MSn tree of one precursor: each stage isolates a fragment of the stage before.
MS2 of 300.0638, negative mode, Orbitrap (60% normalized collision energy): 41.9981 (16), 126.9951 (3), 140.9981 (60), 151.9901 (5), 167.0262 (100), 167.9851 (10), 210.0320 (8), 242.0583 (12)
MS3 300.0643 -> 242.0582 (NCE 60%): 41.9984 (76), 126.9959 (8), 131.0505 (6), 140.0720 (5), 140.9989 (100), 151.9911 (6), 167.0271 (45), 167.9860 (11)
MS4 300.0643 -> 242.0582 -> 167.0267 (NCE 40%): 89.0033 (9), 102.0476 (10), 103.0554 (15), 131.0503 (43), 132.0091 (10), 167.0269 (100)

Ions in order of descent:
C13H15ClNO5- -(C2H2O2)-> C11H13ClNO3-
Q: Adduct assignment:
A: [M-H]-
Q: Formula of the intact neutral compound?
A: C13H16ClNO5
Q: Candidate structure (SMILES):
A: c1(NC(=O)C(C)(C)OC)ccc(OCC(=O)O)c(Cl)c1
